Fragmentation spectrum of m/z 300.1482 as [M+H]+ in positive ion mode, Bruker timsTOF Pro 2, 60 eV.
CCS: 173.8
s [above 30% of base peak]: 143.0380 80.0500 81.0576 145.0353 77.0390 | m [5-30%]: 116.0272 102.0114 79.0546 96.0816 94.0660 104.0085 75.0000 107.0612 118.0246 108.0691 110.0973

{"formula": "C14H22ClN3O2", "smiles": "COCC1CCN(C(=O)Cn2nc(C)c(Cl)c2C)CC1", "name": "2-(4-chloro-3,5-dimethyl-1H-pyrazol-1-yl)-1-[4-(methoxymethyl)piperidin-1-yl]ethan-1-one"}
